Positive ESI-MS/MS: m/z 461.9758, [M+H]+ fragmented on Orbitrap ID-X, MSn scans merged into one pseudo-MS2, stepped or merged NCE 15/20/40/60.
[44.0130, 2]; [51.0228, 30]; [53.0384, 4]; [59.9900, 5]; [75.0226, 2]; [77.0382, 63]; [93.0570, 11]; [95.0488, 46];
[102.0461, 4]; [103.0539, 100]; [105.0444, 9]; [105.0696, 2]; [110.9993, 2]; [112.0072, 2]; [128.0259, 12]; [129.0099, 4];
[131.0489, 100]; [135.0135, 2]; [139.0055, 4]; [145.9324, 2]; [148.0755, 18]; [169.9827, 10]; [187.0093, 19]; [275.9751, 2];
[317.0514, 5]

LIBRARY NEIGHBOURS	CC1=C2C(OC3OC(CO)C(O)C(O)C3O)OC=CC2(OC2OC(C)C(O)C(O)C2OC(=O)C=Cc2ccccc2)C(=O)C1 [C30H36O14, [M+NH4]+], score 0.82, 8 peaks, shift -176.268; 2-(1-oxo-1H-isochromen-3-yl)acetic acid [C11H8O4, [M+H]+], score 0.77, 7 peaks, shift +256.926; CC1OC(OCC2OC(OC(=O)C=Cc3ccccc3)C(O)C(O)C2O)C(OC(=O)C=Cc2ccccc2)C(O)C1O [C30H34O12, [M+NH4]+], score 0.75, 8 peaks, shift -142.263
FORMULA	C18H15Cl4N3OS
DIAGNOSTIC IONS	77.0382 = phenyl
CLASS	Cinnamic acid amides
SMILES	O=C(C=Cc1ccccc1)NC(NC(=S)Nc1ccc(Cl)cc1)C(Cl)(Cl)Cl
